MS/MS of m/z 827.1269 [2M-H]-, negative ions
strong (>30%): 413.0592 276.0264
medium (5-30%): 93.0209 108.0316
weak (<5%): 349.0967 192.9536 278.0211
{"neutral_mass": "414.0677", "formula": "C15H16ClFN6O3S", "precursor_ion": "C30H31Cl2F2N12O6S2-", "smiles": "CC(C)CC(NS(=O)(=O)c1ccc(F)c(Cl)c1)c1nc(-c2nnc[nH]2)no1", "instrument": "Bruker timsTOF Pro 2", "collision_energy": "40 eV", "ccs": "260.5"}
